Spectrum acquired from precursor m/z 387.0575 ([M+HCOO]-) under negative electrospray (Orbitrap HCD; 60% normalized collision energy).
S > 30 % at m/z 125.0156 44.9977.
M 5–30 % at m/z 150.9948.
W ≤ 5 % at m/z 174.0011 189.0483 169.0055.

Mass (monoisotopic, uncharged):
342.0594
Which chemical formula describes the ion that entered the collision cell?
C19H16ClN2O3S-
Q: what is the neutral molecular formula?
C18H15ClN2OS
From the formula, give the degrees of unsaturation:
12
Groups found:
amide; benzene ring; thiazole; aryl chloride
Structural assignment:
Cc1nc(-c2cccc(NC(=O)Cc3ccc(Cl)cc3)c2)cs1
Which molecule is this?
2-(4-chlorophenyl)-N-[3-(2-methyl-1,3-thiazol-4-yl)phenyl]acetamide
